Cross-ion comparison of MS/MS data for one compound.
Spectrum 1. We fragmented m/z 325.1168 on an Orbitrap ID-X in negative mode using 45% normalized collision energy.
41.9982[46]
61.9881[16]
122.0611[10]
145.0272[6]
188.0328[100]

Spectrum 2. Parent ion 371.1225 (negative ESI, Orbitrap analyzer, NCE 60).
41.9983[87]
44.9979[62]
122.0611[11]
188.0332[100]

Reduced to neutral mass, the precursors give 326.1241 from 325.1168 as [M-H]-; 326.1243 from 371.1225 as [M+HCOO]-.
FORMULA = C16H17F3N2O2
FRAGMENTS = from the [M+HCOO]- precursor, 188.0332 C8H5F3NO-; 122.0611 C7H8NO-; 41.9983 CNO-
SMILES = Cn1cccc1C(O)CCNC(=O)c1cccc(C(F)(F)F)c1
